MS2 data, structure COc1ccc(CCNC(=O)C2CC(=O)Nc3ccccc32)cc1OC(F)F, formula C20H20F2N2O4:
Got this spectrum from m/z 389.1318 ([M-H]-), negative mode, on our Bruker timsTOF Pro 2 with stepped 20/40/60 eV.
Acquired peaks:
(116.0503 59) (118.0661 21) (128.0501 96) (131.0375 23) (144.0458 240) (146.0610 611) (172.0374 68) (189.0676 25) (369.1261 20) (389.1328 999)
